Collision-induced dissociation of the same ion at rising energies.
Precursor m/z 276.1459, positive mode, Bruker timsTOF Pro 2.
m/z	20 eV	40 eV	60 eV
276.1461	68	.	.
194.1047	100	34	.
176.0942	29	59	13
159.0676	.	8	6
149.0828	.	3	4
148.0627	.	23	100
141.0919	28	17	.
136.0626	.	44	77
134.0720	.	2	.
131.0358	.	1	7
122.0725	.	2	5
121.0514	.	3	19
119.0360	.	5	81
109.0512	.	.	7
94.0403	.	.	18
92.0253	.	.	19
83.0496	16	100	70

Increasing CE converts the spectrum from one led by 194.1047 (C8H12N5O+) to one led by 148.0627 (C6H6N5+).
- Ionized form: [M+H]+
- Major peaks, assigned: 194.1047 C8H12N5O+; 176.0942 C8H10N5+; 148.0627 C6H6N5+; 141.0919 C8H13O2+; 136.0626 C5H6N5+; 121.0514 C5H5N4+; 119.0360 C5H3N4+; 83.0496 C5H7O+
- Proposed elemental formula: C13H17N5O2
- Proposed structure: CC1CC1C(=O)OCCCn1cnc2c(N)ncnc21
